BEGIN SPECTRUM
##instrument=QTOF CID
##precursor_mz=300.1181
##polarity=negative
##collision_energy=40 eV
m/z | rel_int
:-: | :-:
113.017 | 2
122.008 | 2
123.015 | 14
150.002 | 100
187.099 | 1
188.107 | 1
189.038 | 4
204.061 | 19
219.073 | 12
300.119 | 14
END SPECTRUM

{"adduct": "[M-H]-", "formula": "C16H19N3OS", "smiles": "Cn1ccnc1Sc1ccc(NC(=O)C2CCCC2)cc1"}
